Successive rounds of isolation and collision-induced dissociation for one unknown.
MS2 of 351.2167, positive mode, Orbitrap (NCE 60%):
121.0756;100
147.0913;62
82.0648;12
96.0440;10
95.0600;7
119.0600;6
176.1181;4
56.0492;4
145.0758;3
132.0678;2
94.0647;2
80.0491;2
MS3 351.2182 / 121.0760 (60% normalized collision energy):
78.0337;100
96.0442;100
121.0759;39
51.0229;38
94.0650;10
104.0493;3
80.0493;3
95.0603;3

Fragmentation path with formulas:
C21H27N4O+, minus C14H18N2O gives C7H9N2+
adduct: [M+H]+
formula: C21H26N4O
smiles: O=C(CN1CCN(c2ccccn2)CC1)N1CC(Cc2ccccc2)C1
